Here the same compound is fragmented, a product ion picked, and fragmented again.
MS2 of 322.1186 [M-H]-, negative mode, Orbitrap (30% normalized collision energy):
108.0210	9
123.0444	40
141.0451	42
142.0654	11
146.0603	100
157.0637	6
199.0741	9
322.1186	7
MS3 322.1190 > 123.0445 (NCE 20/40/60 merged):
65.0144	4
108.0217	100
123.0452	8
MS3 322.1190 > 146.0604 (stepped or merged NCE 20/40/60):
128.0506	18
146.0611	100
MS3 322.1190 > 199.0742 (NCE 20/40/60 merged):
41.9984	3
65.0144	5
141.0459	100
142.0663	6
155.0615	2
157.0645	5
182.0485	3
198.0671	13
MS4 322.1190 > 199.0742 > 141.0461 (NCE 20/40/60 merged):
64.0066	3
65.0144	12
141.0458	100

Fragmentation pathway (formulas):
C18H16N3O3- -(C11H9N3O)-> C7H7O2-
C18H16N3O3- -(C9H8N2O2)-> C9H8NO-
C18H16N3O3- -(C7H7O2)-> C11H9N3O- -(C2H4NO)-> C9H5N2-
Question: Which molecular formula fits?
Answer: C18H17N3O3
Question: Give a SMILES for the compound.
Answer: COc1ccccc1OCC(=O)NN=Cc1c[nH]c2ccccc12
Question: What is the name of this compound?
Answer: N'-[(E)-1H-indol-3-ylmethylidene]-2-(2-methoxyphenoxy)acetohydrazide
